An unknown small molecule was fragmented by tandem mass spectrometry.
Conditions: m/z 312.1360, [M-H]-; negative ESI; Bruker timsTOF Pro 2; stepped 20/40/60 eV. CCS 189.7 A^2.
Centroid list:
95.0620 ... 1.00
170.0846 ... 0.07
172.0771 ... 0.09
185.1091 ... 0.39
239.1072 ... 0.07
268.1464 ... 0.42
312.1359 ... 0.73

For [M-H]- the neutral molecule weighs 312.1360 + 1.0073 = 313.1433.
The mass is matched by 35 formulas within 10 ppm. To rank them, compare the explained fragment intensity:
C14H20FN3O4 -1.6 ppm, 100%
C17H19N3O3 +2.0 ppm, 100%
C9H23N5O5S +4.1 ppm, 100%
Tied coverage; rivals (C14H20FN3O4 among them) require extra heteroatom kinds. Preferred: C17H19N3O3, +2.0 ppm, RDBE 10.
Key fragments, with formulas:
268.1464 C16H18N3O-, loss of carbon dioxide (CO2)
185.1091 C12H13N2-, loss of C5H5NO3
172.0771 C11H10NO-, loss of C6H8N2O2
95.0620 C5H7N2-, loss of C12H11NO3
The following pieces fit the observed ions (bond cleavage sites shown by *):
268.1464 *C1(NC(=O)c2ccc(Cn3nc(C)cc3C)cc2)CC1
185.1091 *c1ccc(Cn2nc(C)cc2C)cc1
172.0771 *Cc1ccc(C(=O)NC2(*)CC2)cc1
95.0620 *n1nc(C)cc1C
Spectrum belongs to 1-{4-[(3,5-dimethyl-1H-pyrazol-1-yl)methyl]benzamido}cyclopropane-1-carboxylic acid (C17H19N3O3); structure given as c1(C)cc(C)n(Cc2ccc(C(=O)NC3(C(=O)O)CC3)cc2)n1.
